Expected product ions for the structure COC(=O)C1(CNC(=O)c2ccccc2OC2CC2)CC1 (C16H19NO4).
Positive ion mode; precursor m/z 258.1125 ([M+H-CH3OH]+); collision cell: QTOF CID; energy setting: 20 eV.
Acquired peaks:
m/z = 83.0494, int = 5, id = C5H7O+
m/z = 105.0708, int = 3, id = C8H9+
m/z = 115.0548, int = 9, id = C9H7+
m/z = 117.0701, int = 12, id = C9H9+
m/z = 123.0248, int = 4
m/z = 133.0288, int = 40, id = C8H5O2+
m/z = 133.0653, int = 42, id = C9H9O+
m/z = 138.0920, int = 15
m/z = 143.0480, int = 5, id = C10H7O+
m/z = 161.0601, int = 100, id = C10H9O2+
m/z = 190.0876, int = 14, id = C11H12NO2+
m/z = 258.1136, int = 44, id = C15H16NO3+
